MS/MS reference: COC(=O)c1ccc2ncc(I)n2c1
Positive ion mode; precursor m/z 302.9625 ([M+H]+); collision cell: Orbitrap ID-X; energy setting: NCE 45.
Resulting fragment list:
strong (>30%): 145.0395 176.0580 302.9627
medium (5-30%): 260.9517
weak (<5%): 118.0528 137.0467
